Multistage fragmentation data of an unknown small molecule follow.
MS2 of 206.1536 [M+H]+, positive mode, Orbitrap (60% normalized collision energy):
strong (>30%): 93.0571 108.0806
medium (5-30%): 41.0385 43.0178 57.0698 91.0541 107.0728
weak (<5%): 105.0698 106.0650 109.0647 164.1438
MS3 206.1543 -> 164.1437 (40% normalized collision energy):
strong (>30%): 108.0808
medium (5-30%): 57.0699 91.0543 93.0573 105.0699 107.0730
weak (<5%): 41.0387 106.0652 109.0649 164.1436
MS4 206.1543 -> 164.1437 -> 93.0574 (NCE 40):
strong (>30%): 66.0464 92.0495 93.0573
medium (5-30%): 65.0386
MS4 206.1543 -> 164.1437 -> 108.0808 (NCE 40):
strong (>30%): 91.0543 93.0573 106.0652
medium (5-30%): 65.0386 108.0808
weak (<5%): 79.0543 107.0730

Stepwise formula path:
C13H20NO+ -(C2H2O)-> C11H18N+ -(C4H8)-> C7H10N+
1. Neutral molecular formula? C13H19NO
2. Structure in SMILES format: CCCCc1ccc(NC(C)=O)c(C)c1
